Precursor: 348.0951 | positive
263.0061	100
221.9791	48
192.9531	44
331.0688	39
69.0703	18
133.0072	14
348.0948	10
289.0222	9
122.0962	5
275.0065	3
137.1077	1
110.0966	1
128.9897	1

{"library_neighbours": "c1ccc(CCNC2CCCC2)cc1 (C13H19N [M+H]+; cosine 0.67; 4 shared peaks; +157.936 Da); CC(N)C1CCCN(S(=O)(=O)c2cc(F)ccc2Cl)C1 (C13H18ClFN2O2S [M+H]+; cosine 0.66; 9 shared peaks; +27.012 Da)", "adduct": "[M+NH4]+", "candidate_formulas": "C16H20Cl2OS (+0.3 ppm), C15H6N8O2 (-0.3 ppm), C14H16ClFN2O2S (+2.3 ppm), C15H8F6N2 (+6.4 ppm), C7H13ClF2N8OS (+7.0 ppm); 98 CHNOPSFCl formulas within 10 ppm", "formula": "C14H16ClFN2O2S", "fragments": "263.0061 C9H9ClFN2O2S+; 221.9791 C7H6ClFNO2S+; 192.9531 C6H3ClFO2S+", "smiles": "c1(F)ccc(S(=O)(=O)N(CCC#N)C(C)C2CC2)c(Cl)c1", "instrument": "Bruker timsTOF Pro 2", "collision_energy": "20 eV", "ccs": "172.8"}
